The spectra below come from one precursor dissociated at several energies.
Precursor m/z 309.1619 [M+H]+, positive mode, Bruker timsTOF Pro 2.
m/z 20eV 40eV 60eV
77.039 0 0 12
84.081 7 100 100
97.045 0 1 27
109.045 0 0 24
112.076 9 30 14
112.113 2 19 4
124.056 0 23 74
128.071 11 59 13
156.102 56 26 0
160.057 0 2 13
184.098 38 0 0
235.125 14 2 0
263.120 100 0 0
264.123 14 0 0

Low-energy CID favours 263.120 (C14H16FN2O2+), whereas high-energy CID favours 84.081 (C5H10N+).
Which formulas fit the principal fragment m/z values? 263.120 C14H16FN2O2+; 235.125 C13H16FN2O+; 184.098 C9H14NO3+; 160.057 C10H7FN+; 156.102 C8H14NO2+; 128.071 C6H10NO2+; 124.056 C7H7FN+; 112.113 C7H14N+. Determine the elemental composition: C16H21FN2O3. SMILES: CCOC(=O)N1CCCC(C(=O)Nc2ccc(C)c(F)c2)C1.
